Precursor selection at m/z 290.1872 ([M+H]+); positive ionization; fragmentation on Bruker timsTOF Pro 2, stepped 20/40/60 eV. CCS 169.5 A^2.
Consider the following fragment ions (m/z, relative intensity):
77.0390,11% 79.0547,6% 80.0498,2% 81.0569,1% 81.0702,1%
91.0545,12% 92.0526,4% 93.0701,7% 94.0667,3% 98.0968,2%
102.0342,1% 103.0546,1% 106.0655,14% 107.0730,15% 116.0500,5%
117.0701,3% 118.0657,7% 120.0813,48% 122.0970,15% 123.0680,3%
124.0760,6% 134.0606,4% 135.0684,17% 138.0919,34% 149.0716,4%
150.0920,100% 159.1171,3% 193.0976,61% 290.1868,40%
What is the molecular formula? C16H23N3O2
Structural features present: methoxy, urea, pyridine
Give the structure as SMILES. C=CCN(CC=C)C(=O)NCc1c(C)cc(C)nc1OC
